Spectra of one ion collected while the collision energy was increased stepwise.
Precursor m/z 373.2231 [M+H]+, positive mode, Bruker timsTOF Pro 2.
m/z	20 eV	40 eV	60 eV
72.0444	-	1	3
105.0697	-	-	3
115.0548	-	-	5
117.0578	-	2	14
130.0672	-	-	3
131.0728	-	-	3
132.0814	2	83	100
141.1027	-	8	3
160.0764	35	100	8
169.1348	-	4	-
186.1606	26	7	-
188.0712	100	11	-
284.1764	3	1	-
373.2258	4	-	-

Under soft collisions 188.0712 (C11H10NO2+) leads; under hard collisions 132.0814 (C9H10N+) leads.
- Annotated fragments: 188.0712 C11H10NO2+, 186.1606 C9H20N3O+, 160.0764 C10H10NO+, 132.0814 C9H10N+, 117.0578 C8H7N+
- From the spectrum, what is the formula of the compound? C20H28N4O3
- What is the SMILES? CN(C)C(=O)N1CCN(C(=O)CN2C(=O)CCc3ccccc32)C(C)(C)C1
